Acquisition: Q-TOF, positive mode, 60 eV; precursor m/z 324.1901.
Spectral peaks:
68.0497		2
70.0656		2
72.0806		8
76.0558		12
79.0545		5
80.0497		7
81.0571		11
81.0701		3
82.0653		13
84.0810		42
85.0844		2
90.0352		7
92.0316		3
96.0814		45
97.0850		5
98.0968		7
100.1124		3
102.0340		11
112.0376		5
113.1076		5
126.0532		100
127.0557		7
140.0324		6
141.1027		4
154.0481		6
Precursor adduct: [M+H]+. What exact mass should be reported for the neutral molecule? 323.1821. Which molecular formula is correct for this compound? C14H24F3N3O2. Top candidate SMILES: CC(C)N1C(=O)CN(CC(=O)N(C)CC(F)(F)F)CC1(C)C.
